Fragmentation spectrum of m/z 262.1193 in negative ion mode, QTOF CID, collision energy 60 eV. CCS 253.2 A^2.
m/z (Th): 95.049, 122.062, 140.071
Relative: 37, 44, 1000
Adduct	[M-H]-
Neutral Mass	263.1270
Formula	C13H17N3O3
Smiles	Cc1cnn(CC(=O)N2C3CCC2C(C(=O)O)C3)c1
